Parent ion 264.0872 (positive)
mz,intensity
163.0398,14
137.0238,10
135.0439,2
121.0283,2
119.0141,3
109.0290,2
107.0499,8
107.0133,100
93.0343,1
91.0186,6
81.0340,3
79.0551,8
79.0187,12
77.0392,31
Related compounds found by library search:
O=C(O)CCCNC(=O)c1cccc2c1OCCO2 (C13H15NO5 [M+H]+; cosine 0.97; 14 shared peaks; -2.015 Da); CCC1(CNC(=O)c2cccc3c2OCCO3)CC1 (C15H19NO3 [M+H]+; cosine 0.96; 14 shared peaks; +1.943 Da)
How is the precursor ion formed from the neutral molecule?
[M+H]+
Deduce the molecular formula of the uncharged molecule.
C13H13NO5
Key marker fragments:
77.0392 = phenyl
Annotated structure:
c1(C(=O)NC2(C(=O)O)CC2)cccc2c1OCCO2
Instrument:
Bruker timsTOF Pro 2
Energy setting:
60 eV
CCS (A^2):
155.8
